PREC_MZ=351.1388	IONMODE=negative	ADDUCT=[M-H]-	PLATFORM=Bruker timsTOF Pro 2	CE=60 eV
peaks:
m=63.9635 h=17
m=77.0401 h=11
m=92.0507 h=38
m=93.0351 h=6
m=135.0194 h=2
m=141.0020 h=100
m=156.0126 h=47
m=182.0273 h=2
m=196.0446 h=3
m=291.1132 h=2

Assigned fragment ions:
156.0126 C6H6NO2S-, 141.0020 C6H5O2S-, 92.0507 C6H6N-, 77.0401 C6H5-, 63.9635 O2S-
What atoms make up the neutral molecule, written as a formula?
C17H24N2O4S
Putative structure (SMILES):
O=C(O)CC1(CN2CCCN(S(=O)(=O)c3ccccc3)CC2)CC1
Proper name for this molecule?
2-(1-{[4-(benzenesulfonyl)-1,4-diazepan-1-yl]methyl}cyclopropyl)acetic acid
